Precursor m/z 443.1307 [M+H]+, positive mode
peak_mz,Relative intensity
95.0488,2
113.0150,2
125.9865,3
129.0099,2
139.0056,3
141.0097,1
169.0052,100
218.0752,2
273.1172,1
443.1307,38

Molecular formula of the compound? C22H23ClN4O2S. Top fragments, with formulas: 169.0052 C8H6ClO2+. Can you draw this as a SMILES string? c1(C)nc(-c2ccc(N3CCN(C(=O)c4ccc(Cl)cc4OC)CC3)nc2)sc1C. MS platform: Orbitrap ID-X. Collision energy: stepped or merged NCE 20/30/60.
